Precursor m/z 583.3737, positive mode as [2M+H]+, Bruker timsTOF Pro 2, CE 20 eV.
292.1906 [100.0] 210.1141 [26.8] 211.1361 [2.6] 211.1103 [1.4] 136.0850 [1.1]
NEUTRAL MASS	291.1834
FORMULA	C17H25NO3
SMILES	O=C(CNC(=O)C1C2C3CCC(C3)C12)OC1CCCCC1
